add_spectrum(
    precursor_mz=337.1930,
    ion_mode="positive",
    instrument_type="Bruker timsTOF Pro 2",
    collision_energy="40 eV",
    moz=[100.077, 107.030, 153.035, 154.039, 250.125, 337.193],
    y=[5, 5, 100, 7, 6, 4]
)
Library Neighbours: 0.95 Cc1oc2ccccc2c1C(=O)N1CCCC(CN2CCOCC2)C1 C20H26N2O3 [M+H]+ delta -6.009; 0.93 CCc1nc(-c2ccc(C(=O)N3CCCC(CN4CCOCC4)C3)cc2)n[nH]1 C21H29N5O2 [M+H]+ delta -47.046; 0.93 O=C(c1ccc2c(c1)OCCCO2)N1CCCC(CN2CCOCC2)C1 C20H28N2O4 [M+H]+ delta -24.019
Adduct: [M+H]+
Formula: C18H25FN2O3
Precursor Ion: C18H26FN2O3+
Rdbe: 7
Smiles: O=C(c1ccc(CO)c(F)c1)N1CCCC(CN2CCOCC2)C1
